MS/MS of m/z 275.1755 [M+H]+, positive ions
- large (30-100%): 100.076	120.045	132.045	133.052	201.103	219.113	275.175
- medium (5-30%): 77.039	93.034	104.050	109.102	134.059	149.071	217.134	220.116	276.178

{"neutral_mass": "274.1681", "formula": "C16H22N2O2", "fragments": "219.113 C12H15N2O2+, 201.103 C12H13N2O+, 149.071 C8H9N2O+, 132.045 C8H6NO+, 120.045 C7H6NO+, 104.050 C7H6N+, 100.076 C5H10NO+, 77.039 C6H5+", "groups": "secondary amine, benzene ring", "smiles": "n1c(CNC2CC(C)(C)OC2(C)C)oc2ccccc12", "name": "N-[(1,3-benzoxazol-2-yl)methyl]-2,2,5,5-tetramethyloxolan-3-amine", "instrument": "Bruker timsTOF Pro 2", "collision_energy": "stepped 20/40/60 eV", "ccs": "160.5"}
